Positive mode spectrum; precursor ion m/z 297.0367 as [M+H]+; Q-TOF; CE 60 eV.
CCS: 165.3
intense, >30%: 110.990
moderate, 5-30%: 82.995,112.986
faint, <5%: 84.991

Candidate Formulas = C12H12N2O3S2 (+1.7 ppm), C10H17O4PS2 (-3.9 ppm), C13H5FN6S (+4.7 ppm), C7H12F3O7P (+7.3 ppm), C13H13O4PS (+7.5 ppm); 74 CHNOPSFCl formulas within 10 ppm
Formula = C12H12N2O3S2
Fragments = 110.990 C5H3OS+, 82.995 C4H3S+
Smiles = CCOC(=O)c1csc(CNC(=O)c2ccsc2)n1
Name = ethyl 2-{[(thiophen-3-yl)formamido]methyl}-1,3-thiazole-4-carboxylate
